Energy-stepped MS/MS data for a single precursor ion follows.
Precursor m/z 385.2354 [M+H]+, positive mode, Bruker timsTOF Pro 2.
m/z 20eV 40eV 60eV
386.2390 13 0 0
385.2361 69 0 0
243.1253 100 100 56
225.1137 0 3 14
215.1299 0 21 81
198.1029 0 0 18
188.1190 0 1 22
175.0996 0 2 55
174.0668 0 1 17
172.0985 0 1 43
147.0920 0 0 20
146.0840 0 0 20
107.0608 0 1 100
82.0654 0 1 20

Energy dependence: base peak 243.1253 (C13H15N4O+) at low CE -> 107.0608 (C6H7N2+) at high CE.
Which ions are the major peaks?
243.1253 C13H15N4O+, 225.1137 C13H13N4+, 215.1299 C12H15N4+, 198.1029 C12H12N3+, 188.1190 C11H14N3+, 175.0996 C9H11N4+, 107.0608 C6H7N2+, 82.0654 C5H8N+
Which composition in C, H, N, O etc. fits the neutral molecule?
C20H28N6O2
Assigned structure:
Cc1cc(C)nc(-n2cc(C(=O)N3CCC(CC(N)=O)CC3)c(C(C)C)n2)n1
